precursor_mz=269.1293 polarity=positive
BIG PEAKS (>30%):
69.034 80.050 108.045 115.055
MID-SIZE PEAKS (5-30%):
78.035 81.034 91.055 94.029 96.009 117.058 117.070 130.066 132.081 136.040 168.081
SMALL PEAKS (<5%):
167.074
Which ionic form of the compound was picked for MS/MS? [M+H]+. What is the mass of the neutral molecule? 268.1212. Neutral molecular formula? C16H16N2O2. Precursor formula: C16H17N2O2+. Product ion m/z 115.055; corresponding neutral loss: C7H10N2O2. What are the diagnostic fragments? 91.055 = benzyl/tropylium. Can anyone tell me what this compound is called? 5-cyclopropyl-N-(2,3-dihydro-1H-inden-5-yl)-1,3-oxazole-4-carboxamide. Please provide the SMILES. O=C(Nc1ccc2c(c1)CCC2)c1ncoc1C1CC1. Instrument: Bruker timsTOF Pro 2. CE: 60 eV. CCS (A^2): 166.5.
